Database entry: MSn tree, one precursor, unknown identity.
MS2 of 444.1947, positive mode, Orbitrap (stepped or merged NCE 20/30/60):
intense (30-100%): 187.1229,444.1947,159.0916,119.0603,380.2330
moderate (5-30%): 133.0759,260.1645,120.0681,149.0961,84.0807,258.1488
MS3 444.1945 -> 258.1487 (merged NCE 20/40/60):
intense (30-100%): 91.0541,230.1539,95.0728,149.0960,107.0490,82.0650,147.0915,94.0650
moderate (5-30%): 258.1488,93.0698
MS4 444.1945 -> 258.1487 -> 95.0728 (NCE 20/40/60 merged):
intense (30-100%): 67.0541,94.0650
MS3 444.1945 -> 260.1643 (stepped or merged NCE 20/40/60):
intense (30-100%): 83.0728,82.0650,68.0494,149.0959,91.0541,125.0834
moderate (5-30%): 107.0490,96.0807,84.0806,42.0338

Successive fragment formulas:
C23H30N3O4S+ -(C7H10N2O2S)-> C16H20NO2+ -(C10H11O2)-> C6H9N+
C23H30N3O4S+ -(C7H8N2O2S)-> C16H22NO2+
1. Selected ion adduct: [M+H]+
2. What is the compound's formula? C23H29N3O4S
3. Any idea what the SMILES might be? CC(C)c1ccc(OCC(=O)N2CCC(N3c4ccccc4N(C)S3(=O)=O)CC2)cc1
